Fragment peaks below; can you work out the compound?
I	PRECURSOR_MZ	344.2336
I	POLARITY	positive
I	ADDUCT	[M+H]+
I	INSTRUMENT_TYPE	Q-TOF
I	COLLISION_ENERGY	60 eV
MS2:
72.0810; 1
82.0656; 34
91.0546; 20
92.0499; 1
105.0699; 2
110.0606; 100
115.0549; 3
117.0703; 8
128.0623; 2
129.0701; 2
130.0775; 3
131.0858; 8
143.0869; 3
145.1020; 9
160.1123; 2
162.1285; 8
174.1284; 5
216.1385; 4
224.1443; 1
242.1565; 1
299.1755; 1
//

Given [M+H]+, one obtains M = 344.2336 - 1.0073 = 343.2263 Da.
20 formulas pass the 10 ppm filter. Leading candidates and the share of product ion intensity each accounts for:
C20H29N3O2 +1.0 ppm, 100%
C17H30FN3O3 -2.3 ppm, 81%
C18H34NO3P -3.8 ppm, 79%
C13H26FN9O +5.5 ppm, 98%
C17H33N3O2S -8.8 ppm, 76%
Parsimony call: C20H29N3O2 (+1.0 ppm, RDBE 8) beats C13H26FN9O, which covers the fragments equally but needs more heteroatom kinds.
Key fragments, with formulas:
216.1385 C14H18NO+, loss of C6H12N2O
174.1284 C12H16N+, loss of C8H14N2O2
162.1285 C11H16N+, loss of C9H14N2O2
145.1020 C11H13+, loss of C9H17N3O2
131.0858 C10H11+, loss of C10H19N3O2
117.0703 C9H9+, loss of C11H21N3O2
110.0606 C6H8NO+, loss of C14H22N2O
91.0546 C7H7+, loss of C13H23N3O2; benzyl/tropylium
82.0656 C5H8N+, loss of C15H22N2O2
Result: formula C20H29N3O2, SMILES CN(C)CCN1CC(C(=O)N2CCC(Cc3ccccc3)C2)CC1=O
A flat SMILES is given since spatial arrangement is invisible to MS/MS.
